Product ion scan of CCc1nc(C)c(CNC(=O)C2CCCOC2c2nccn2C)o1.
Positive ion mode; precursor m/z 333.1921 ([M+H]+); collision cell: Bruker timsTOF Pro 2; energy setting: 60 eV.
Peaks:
strong (>30%): 107.0614 [C6H7N2+] 121.0771 [C7H9N2+] 124.0767 [C7H10NO+]
medium (5-30%): 111.0450 [C6H7O2+] 120.0691 [C7H8N2+] 122.0844 [C7H10N2+] 147.0924 [C9H11N2+] 167.1189 [C9H15N2O+]
